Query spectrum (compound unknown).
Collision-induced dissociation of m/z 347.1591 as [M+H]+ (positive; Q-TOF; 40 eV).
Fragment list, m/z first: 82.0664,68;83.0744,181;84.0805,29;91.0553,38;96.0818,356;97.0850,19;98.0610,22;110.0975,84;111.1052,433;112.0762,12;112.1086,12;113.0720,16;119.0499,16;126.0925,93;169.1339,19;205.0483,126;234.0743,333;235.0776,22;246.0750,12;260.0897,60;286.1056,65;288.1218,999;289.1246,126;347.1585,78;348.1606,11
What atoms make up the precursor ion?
C16H22F3N2O3+
Composition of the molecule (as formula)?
C16H21F3N2O3
Inferred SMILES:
CC(=O)NC1CCN(CCOc2ccc(OC(F)(F)F)cc2)CC1
